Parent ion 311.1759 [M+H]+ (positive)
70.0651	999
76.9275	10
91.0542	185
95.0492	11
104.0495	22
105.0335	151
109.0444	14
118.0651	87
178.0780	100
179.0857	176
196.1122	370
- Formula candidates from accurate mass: C19H22N2O2 (+1.6 ppm), C16H23FN2O3 (-2.1 ppm), C17H27O3P (-3.7 ppm); 14 CHNOPSFCl formulas within 5 ppm
- Deduce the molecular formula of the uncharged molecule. C19H22N2O2
- Any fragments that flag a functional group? 91.0542 = benzyl/tropylium; 70.0651 = pyrrolinium (proline/pyrrolidine immonium)
- Which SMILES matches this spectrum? O=C(NC(c1ccccc1)C(O)c1ccccc1)C1CCCN1
- Instrument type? Orbitrap ID-X
- Collision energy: NCE 60
